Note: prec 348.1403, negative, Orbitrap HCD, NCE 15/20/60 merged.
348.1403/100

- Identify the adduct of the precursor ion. [M+Cl]-
- Mass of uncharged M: 313.1712
- Formula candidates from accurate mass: C16H27NO3S (-0.8 ppm), C14H21F2N5O (-1.7 ppm), C17H20FN5 (+2.0 ppm), C13H25F2NO5 (+2.6 ppm), C9H24FN7O2S (+4.1 ppm); 11 CHNOPSFCl formulas within 5 ppm
- Which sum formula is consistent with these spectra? C16H27NO3S
